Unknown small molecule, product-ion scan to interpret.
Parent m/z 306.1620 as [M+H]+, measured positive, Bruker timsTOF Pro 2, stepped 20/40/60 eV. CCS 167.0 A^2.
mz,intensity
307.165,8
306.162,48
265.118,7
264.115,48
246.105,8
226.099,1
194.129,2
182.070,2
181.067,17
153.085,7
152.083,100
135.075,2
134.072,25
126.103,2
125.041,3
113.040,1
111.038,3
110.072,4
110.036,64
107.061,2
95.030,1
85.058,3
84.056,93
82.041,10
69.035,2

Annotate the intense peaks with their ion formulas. 264.115 C13H15FN3O2+; 246.105 C13H13FN3O+. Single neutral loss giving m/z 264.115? C3H6. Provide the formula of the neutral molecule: C16H20FN3O2. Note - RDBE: 8. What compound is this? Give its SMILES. C1COCCN1C(C(=O)NCC(C)C#N)c1cccc(F)c1.
